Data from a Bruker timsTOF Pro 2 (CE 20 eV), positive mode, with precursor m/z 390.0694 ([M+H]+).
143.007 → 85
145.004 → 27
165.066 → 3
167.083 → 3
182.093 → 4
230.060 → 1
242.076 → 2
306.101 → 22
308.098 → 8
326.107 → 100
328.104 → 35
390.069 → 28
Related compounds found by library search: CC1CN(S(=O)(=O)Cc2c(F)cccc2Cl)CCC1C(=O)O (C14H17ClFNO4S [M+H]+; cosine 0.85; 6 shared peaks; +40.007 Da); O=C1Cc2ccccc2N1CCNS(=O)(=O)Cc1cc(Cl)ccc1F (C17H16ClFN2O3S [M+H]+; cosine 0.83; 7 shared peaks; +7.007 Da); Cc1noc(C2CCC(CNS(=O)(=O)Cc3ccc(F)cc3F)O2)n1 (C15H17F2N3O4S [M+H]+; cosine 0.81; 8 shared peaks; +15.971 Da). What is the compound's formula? C15H17ClFN3O4S. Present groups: sulfonamide, benzene ring, aryl fluoride, aryl chloride. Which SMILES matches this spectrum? Cc1noc(C2CCC(CNS(=O)(=O)Cc3ccc(F)c(Cl)c3)O2)n1. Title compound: 1-(3-chloro-4-fluorophenyl)-N-{[(2R,5S)-5-(3-methyl-1,2,4-oxadiazol-5-yl)oxolan-2-yl]methyl}methanesulfonamide.
